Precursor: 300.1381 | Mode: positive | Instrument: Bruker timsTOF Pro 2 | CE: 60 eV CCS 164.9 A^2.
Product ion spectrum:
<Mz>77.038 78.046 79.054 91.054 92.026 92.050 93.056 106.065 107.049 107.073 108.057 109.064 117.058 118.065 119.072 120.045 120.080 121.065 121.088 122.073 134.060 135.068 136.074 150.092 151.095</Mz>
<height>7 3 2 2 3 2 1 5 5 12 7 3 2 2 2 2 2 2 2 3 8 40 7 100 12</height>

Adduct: [M+H]+
Formula: C13H21N3O3S
Groups: methoxy, aniline nitrogen, sulfonamide, benzene ring, piperazine
Smiles: COc1cccc(N2CCN(S(=O)(=O)N(C)C)CC2)c1
Name: 4-(3-methoxyphenyl)-N,N-dimethylpiperazine-1-sulfonamide
